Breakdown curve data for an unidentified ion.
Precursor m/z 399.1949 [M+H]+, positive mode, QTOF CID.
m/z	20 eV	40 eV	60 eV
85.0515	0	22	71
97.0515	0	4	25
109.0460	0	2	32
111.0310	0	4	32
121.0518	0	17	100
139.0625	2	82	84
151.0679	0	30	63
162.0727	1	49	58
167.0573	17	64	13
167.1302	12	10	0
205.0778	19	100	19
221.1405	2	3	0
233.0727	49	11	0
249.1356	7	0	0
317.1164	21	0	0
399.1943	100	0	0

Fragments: 317.1164 C14H14FN6O2+, 233.0727 C12H10FN2O2+, 205.0778 C11H10FN2O+, 151.0679 C8H8FN2+, 109.0460 C7H6F+, 85.0515 C2H5N4+
Formula: C20H23FN6O2
Smiles: Cc1cc(-c2noc(CCC(=O)Nc3ncn(C4CCCCC4)n3)n2)ccc1F
